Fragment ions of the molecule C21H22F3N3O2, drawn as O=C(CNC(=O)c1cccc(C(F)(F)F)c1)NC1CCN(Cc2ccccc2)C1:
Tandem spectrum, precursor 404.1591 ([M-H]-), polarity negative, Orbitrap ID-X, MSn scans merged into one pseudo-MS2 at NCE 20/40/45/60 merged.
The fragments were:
peak_mz	41.9983	68.9957	114.0349	115.0189	142.0298	145.0269	162.0359	182.0419	202.0482	210.0281	258.1245	404.1585
rel. int.	30	29	22	12	12	100	71	13	35	14	38	13
annotation	CNO-	CF3-	C8H4N-	C8H3O-	C9H4NO-	C7H4F3-	C9H5FNO-	C9H6F2NO-	C9H7F3NO-	-	C14H16N3O2-	C21H21F3N3O2-
